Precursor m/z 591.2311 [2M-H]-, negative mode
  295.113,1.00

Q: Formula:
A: C14H20N2O3S
Q: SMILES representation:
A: Cc1cc(C)c(S(N)(=O)=O)cc1C(=O)NCC1CCC1
Q: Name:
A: N-(cyclobutylmethyl)-2,4-dimethyl-5-sulfamoylbenzamide
Q: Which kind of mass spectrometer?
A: Bruker timsTOF Pro 2
Q: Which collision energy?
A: 40 eV
Q: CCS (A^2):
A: 235.1
